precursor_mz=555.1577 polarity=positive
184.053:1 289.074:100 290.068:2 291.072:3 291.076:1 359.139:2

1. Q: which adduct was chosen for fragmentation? [2M+Na]+
2. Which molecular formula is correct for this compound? C11H14N4O2S
3. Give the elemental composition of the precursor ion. C22H28N8NaO4S2+
4. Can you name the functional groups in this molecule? amide
5. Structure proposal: Cc1cc(C(=O)Nc2nnc(CC(C)C)s2)no1
6. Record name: 5-methyl-N-[5-(2-methylpropyl)-1,3,4-thiadiazol-2-yl]-1,2-oxazole-3-carboxamide
7. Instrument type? Bruker timsTOF Pro 2
8. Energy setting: 20 eV
9. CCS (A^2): 238.4
